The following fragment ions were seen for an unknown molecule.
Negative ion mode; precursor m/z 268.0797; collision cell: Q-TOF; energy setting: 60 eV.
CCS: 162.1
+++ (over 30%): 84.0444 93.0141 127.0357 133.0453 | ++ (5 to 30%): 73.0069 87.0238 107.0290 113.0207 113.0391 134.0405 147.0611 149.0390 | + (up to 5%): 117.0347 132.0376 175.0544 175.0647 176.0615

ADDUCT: [M-H]-
NEUTRAL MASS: 269.0863
FRAGMENTS: 134.0405 C8H5FN-; 127.0357 C7H5F2-; 113.0207 C6H3F2-; 107.0290 C7H4F-; 93.0141 C6H2F-; 87.0238 C7H3-; 84.0444 C4H6NO-; 73.0069 C6H-
FORMULA: C13H13F2NO3
RDBE: 7
SMILES: O=C(O)C1(C(=O)NCCc2c(F)cccc2F)CC1
